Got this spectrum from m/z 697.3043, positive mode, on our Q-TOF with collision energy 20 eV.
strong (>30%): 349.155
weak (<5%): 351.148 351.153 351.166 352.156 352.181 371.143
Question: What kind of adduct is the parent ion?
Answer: [2M+H]+
Question: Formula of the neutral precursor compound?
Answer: C21H20N2O3
Question: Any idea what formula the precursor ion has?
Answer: C42H41N4O6+
Question: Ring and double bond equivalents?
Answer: 13
